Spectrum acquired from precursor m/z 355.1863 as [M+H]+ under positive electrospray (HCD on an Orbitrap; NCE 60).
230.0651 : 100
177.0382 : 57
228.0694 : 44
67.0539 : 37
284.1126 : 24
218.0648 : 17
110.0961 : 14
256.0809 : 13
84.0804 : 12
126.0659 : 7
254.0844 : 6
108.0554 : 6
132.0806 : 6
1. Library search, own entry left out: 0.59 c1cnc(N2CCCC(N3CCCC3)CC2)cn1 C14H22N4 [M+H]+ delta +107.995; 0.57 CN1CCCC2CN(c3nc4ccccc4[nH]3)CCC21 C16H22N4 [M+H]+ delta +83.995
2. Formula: C16H21F3N6
3. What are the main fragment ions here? 284.1126 C12H13F3N5+, 256.0809 C10H9F3N5+, 230.0651 C8H7F3N5+, 218.0648 C7H7F3N5+, 110.0961 C7H12N+, 84.0804 C5H10N+, 67.0539 C5H7+
4. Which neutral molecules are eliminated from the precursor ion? C4H9N (pyrrolidine) to 284.1126
5. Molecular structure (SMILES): Cc1cc(N2CCCC(N3CCCC3)C2)n2nc(C(F)(F)F)nc2n1
